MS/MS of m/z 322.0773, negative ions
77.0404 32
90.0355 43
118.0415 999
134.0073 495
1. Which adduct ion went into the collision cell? [M-H]-
2. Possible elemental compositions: C16H13N5OS (+1.5 ppm), C13H14FN5O2S (-2.0 ppm), C9H14FN5O7 (-9.7 ppm); 67 CHNOPSFCl formulas within 10 ppm
3. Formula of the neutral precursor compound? C16H13N5OS
4. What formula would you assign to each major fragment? 134.0073 C7H4NS-, 118.0415 C6H4N3-
5. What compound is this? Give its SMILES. O=C(Cn1nnc2ccccc21)NCc1nc2ccccc2s1
6. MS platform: Bruker timsTOF Pro 2
7. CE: 40 eV
8. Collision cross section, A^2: 176.8
